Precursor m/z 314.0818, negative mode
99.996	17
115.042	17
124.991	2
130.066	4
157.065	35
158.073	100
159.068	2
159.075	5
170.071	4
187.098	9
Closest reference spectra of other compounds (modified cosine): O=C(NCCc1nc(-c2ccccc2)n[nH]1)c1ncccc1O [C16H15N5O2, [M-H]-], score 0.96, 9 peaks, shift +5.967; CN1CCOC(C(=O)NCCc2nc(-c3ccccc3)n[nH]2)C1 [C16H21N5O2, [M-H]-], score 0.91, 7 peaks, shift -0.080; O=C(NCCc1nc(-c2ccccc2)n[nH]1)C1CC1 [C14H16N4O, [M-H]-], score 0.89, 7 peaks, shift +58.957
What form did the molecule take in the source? [M-H]-
Candidate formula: C15H14ClN5O
Write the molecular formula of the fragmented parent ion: C15H13ClN5O-
Putative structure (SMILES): O=C(NCCc1nc(-c2ccccc2)n[nH]1)c1cc(Cl)c[nH]1
MS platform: Bruker timsTOF Pro 2
Energy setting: 60 eV
Collision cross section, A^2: 174.3
